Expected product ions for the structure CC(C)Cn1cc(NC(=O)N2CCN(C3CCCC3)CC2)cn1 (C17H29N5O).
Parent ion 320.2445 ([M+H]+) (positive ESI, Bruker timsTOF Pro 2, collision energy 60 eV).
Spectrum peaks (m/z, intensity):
above 30% of base peak: 87.092 [C4H11N2+]
5-30%: 69.070 [C5H9+] 70.066 [C4H8N+] 82.040 [C3H4N3+] 85.077 [C4H9N2+] 155.155 [C9H19N2+]
below 5%: 138.103 [C7H12N3+]
CCS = 186.4
